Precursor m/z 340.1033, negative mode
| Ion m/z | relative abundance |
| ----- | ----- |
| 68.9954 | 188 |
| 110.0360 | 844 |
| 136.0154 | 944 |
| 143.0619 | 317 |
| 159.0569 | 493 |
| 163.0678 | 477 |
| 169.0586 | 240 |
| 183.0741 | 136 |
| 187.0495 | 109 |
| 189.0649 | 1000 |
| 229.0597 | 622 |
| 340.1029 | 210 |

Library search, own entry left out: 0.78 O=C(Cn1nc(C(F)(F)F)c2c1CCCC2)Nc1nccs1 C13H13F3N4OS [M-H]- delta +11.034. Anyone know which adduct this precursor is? [M-H]-. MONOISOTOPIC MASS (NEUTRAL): 341.1100. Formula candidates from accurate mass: C9H17F6N5S (-0.9 ppm), C14H14F3N5O2 (+1.8 ppm), C11H23N3O5S2 (+7.8 ppm), C11H18F3N5O2S (-8.1 ppm); 66 CHNOPSFCl formulas within 10 ppm. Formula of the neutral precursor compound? C14H14F3N5O2. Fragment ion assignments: 229.0597 C10H8F3N2O-, 189.0649 C8H8F3N2-, 169.0586 C8H7F2N2-, 163.0678 C9H8FN2-, 159.0569 C9H7N2O-, 143.0619 C9H7N2-, 136.0154 C5H2N3O2-, 110.0360 C4H4N3O-. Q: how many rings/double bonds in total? 9. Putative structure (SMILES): O=C(Cn1nc(C(F)(F)F)c2c1CCCC2)Nc1ccc(O)nn1. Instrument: Bruker timsTOF Pro 2. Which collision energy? 40 eV. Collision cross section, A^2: 177.4.
